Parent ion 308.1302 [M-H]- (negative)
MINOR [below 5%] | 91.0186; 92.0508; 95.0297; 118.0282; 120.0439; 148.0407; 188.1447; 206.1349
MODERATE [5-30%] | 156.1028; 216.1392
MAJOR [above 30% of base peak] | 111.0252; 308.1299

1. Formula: C16H20FNO4
2. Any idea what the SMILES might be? O=C(O)CC1CCCN(C(=O)COc2ccccc2F)CC1
3. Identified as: 2-{1-[2-(2-fluorophenoxy)acetyl]azepan-4-yl}acetic acid
4. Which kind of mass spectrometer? Bruker timsTOF Pro 2
5. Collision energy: stepped 20/40/60 eV
6. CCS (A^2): 181.7
